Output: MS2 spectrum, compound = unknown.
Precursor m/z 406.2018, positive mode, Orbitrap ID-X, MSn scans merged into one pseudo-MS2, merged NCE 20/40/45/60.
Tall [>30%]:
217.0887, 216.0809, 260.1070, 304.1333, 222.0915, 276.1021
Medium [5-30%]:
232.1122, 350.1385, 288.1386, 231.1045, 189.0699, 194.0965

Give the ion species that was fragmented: [M+H]+
Suggest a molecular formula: C25H27NO4
Structural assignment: Cc1nc2ccccc2c(-c2ccc3c(c2)CCCO3)c1C(OC(C)(C)C)C(=O)O
